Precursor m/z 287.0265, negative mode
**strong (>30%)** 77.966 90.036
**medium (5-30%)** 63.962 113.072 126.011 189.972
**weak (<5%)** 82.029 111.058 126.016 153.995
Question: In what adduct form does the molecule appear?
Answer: [M-H]-
Question: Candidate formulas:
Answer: C11H13ClN2O3S (+0.8 ppm), C8H14ClFN2O4S (-3.2 ppm), C6H14Cl2N6OS (+3.8 ppm), C7H12ClF2N4O2P (-5.8 ppm); 60 CHNOPSFCl formulas within 10 ppm
Question: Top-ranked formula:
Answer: C11H13ClN2O3S
Question: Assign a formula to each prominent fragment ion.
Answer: 189.972 C6H5ClNO2S-; 113.072 C5H9N2O-; 77.966 NO2S-; 63.962 O2S-
Question: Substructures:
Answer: lactam, sulfonamide, benzene ring, aryl chloride
Question: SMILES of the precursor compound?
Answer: O=C1CCC(CNS(=O)(=O)c2ccccc2Cl)N1
Question: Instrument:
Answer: Bruker timsTOF Pro 2
Question: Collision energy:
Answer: 60 eV
Question: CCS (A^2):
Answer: 161.4
